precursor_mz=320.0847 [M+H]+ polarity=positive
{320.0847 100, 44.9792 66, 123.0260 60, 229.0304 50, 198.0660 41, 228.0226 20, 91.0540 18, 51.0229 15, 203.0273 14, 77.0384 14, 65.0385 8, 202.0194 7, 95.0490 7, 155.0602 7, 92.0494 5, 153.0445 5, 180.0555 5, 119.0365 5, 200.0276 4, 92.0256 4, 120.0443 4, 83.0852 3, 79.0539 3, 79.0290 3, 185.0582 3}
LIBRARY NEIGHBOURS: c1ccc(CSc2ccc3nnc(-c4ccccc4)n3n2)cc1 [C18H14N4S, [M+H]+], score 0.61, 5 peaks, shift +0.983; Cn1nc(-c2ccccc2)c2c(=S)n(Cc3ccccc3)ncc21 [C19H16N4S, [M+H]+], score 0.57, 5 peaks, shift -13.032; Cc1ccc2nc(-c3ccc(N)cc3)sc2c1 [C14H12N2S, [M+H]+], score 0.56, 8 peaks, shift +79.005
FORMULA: C18H13N3OS
SMILES: O=c1c2ccccc2nc2ccc(SCc3ccccc3)nn12
INSTRUMENT: Orbitrap ID-X, MSn scans merged into one pseudo-MS2
COLLISION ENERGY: stepped or merged NCE 20/40/45/60
